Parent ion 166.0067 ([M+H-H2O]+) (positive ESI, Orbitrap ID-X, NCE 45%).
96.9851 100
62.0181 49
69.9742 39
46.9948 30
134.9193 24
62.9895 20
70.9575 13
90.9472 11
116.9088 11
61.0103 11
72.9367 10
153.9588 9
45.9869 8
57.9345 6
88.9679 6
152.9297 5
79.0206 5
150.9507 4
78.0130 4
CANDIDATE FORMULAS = C5H7ClFNO3 (+0.8 ppm), C6H5N3O2S (-1.4 ppm), C4H7FNO4P (+1.7 ppm)
FORMULA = C6H5N3O2S
RDBE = 6
SMILES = Cc1nn2cc(C(=O)O)nc2s1
NAME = 2-Methylimidazo[2,1-b][1,3,4]thiadiazole-6-carboxylic acid
